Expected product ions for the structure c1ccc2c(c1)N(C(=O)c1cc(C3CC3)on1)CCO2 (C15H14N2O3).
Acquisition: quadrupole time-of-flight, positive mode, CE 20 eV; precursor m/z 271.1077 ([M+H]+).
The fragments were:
# above 30% of base peak
136.0399 [C7H6NO2+],162.0555 [C9H8NO2+],271.1083 [C15H15N2O3+]
# 5-30%
69.0340,134.0604 [C8H8NO+],135.0683 [C8H9NO+],201.0666 [C11H9N2O2+],203.0818 [C11H11N2O2+],229.0611 [C12H9N2O3+],243.1131 [C14H15N2O2+],253.0980 [C15H13N2O2+]
# below 5%
173.0716 [C10H9N2O+]
CCS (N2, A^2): 158.9
